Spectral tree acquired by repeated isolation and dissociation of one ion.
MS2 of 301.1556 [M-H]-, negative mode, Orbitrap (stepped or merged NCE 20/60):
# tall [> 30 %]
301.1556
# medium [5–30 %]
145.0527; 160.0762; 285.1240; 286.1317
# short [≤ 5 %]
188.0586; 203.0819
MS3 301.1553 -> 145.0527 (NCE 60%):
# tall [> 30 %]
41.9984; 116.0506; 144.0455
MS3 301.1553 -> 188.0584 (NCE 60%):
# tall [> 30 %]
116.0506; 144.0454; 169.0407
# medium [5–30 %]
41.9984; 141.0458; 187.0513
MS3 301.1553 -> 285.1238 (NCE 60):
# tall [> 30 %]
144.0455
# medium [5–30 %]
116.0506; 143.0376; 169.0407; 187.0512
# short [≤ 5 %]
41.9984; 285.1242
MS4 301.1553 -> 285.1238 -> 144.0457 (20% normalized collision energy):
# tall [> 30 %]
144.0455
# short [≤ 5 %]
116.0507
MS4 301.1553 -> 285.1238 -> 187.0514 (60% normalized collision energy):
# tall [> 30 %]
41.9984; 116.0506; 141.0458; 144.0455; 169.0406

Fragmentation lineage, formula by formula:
C17H21N2O3- -(C8H14NO2)-> C9H7NO-
C17H21N2O3- -(C7H13O)-> C10H8N2O2-
C17H21N2O3- -(CH4)-> C16H17N2O3- -(C7H11NO2)-> C9H6NO-
C17H21N2O3- -(CH4)-> C16H17N2O3- -(C6H10O)-> C10H7N2O2-
Assigned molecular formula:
C17H22N2O3
Suggested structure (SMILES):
CC1(C)C(=O)Nc2ccc(C(=O)NC3CCC(O)CC3)cc21
